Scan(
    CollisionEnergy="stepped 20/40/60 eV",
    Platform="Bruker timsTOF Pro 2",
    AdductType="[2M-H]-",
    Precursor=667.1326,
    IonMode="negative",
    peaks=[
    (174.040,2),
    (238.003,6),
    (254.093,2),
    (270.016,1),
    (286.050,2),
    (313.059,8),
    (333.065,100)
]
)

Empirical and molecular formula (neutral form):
C12H13F3N4O2S
What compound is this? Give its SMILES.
Cn1cc(CNc2ccc(S(N)(=O)=O)cc2C(F)(F)F)cn1
